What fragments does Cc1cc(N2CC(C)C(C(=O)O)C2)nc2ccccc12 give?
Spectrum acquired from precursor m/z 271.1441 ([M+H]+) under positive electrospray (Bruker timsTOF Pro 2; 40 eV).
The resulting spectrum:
115.055 (21), 142.066 (72, C10H8N+), 171.092 (58, C11H11N2+), 185.072 (24, C11H9N2O+), 209.108 (17, C14H13N2+), 223.124 (16, C15H15N2+), 225.139 (55, C15H17N2+), 235.123 (37, C16H15N2+), 238.110 (24, C15H14N2O+), 253.134 (100, C16H17N2O+), 271.144 (40, C16H19N2O2+)
